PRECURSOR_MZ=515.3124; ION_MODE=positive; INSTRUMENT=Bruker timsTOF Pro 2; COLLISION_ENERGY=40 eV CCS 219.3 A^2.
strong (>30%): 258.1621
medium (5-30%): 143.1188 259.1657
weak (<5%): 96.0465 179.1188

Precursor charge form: [2M+H]+
Neutral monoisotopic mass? 257.1540
Anyone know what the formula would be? C12H20FN3O2
Fragmentation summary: 143.1188 C7H15N2O+
Degree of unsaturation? 4
Propose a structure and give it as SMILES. CC(=O)NC1CCCN(C(=O)C2(F)CCNC2)C1
